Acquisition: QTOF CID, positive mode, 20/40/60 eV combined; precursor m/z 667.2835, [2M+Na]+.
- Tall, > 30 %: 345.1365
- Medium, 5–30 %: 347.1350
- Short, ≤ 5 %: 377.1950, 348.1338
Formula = C15H22N4O2S
Precursor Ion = C30H44N8NaO4S2+
Rdbe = 7
